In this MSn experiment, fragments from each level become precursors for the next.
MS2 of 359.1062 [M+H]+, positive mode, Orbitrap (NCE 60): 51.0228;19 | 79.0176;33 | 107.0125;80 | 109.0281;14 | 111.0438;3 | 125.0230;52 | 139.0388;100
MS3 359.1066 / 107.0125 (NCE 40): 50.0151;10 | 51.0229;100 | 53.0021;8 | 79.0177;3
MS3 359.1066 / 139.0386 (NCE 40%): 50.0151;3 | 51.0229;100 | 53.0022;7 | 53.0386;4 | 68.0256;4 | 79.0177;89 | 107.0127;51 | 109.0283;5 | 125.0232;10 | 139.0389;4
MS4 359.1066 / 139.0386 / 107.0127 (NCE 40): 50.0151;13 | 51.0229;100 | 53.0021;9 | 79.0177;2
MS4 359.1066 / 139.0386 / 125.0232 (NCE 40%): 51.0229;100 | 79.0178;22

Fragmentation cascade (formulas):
C18H19N2O4S+, minus C12H16N2O2S gives C6H3O2+
C18H19N2O4S+, minus C11H12N2OS gives C7H7O3+, minus CH4O gives C6H3O2+
C18H19N2O4S+, minus C11H12N2OS gives C7H7O3+, minus CH2 gives C6H5O3+
FORMULA	C18H18N2O4S
SMILES	COC(=O)c1coc(Cn2cnc3sc4c(c3c2=O)CCC(C)C4)c1
